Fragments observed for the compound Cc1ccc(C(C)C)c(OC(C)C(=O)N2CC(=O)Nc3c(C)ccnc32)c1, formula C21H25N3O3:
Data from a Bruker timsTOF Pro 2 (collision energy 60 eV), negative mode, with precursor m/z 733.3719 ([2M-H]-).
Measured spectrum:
# Mass | I(rel) | Annotation
149.0960 | 13 | C10H13O-
162.0668 | 5 | C8H8N3O-
216.0786 | 100 | C11H10N3O2-
217.0874 | 8 | 
CCS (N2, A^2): 273.7
